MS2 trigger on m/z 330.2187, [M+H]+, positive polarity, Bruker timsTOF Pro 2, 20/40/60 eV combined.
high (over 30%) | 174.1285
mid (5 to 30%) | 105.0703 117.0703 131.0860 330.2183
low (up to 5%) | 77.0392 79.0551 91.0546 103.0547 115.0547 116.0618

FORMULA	C19H27N3O2
SMILES	CC(C(=O)N1CCCC(C(N)=O)C1)N1CCCc2ccccc2C1
